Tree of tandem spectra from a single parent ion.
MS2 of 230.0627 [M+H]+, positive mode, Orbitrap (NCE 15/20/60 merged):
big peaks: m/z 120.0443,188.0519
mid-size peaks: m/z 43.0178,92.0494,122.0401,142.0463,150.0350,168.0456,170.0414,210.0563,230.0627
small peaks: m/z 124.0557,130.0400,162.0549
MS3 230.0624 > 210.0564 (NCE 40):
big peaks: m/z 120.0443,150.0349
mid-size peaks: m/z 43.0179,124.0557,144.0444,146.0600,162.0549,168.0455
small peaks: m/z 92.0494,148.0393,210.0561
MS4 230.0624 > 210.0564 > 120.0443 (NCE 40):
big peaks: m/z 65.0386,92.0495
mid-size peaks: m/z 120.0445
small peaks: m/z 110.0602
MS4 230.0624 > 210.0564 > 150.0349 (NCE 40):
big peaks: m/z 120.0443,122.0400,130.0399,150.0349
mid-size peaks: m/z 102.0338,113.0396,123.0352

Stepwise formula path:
C10H10F2NO3+ -(FH)-> C10H9FNO3+ -(C3H3FO2)-> C7H6NO+
C10H10F2NO3+ -(FH)-> C10H9FNO3+ -(C2H4O2)-> C8H5FNO+
Question: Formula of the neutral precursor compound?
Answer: C10H9F2NO3
Question: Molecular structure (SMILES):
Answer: CC(=O)Nc1ccccc1C(F)(F)C(=O)O
Question: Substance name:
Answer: 2-(2-acetamidophenyl)-2,2-difluoroacetic acid
